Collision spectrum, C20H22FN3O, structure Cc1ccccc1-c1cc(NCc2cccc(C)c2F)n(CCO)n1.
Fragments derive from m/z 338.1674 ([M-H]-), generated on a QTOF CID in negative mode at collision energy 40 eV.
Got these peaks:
89.040:60 109.046:100 171.080:12 171.093:5 184.088:9 185.095:21 198.105:14 200.119:16 208.087:5 210.104:20 272.118:4 274.134:6
CCS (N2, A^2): 189.4
